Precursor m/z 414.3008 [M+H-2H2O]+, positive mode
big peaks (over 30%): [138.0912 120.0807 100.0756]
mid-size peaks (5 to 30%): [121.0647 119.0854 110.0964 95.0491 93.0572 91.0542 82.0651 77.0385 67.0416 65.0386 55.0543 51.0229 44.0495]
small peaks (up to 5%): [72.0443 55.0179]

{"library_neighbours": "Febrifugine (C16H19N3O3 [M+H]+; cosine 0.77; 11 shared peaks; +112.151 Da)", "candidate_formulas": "C26H43NO5 (+1.2 ppm), C19H40F5N5O (-1.4 ppm), C24H40FN5O2 (-4.3 ppm); 15 CHNOPSFCl formulas within 5 ppm", "formula": "C26H43NO5", "fragments": "138.0912 C8H12NO+; 121.0647 C8H9O+; 120.0807 C8H10N+; 119.0854 C9H11+; 100.0756 C5H10NO+", "class": "Bile acids, alcohols and derivatives", "np_class": "Terpenoids > Steroids", "smiles": "CC(CCC(=O)NCC(=O)O)C1CCC2C3CCC4CC(O)CCC4(C)C3CC(O)C12C", "name": "Glycodeoxycholic acid", "reported_from": "Streptomyces nigra, Caenorhabditis elegans", "instrument": "Orbitrap ID-X, MSn scans merged into one pseudo-MS2", "collision_energy": "merged NCE 20/30/40/60"}
